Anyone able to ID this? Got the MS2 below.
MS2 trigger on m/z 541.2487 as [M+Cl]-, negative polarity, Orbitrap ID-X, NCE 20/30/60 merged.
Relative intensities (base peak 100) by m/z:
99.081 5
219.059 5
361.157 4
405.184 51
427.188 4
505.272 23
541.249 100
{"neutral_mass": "506.2814", "precursor_ion": "C27H42ClN2O5S-", "fragments": "505.272 C27H41N2O5S-", "neutral_losses": "ClH (hydrogen chloride) to 505.272", "formula": "C27H42N2O5S", "rdbe": "8", "class": "Macrolides and analogues / Epothilones and analogues", "groups": "lactam; ketone; alcohol; thiazole; epoxide", "smiles": "CC(=Cc1csc(C)n1)C1CC2OC2(C)CCCC(C)C(O)C(C)C(=O)C(C)(C)C(O)CC(=O)N1", "name": "Ixabepilone"}
